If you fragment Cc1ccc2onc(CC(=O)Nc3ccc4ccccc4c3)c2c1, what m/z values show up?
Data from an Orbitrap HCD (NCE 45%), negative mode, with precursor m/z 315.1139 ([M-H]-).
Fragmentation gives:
m/z 146.061: 1000 [C9H8NO-]; 315.114: 174 [C20H15N2O2-]; 116.050: 125 [C8H6N-]; 145.053: 73 [C9H7NO-]; 132.045: 43 [C8H6NO-]; 142.066: 39 [C10H8N-]; 172.040: 34 [C10H6NO2-]; 173.047: 25 [C10H7NO2-].
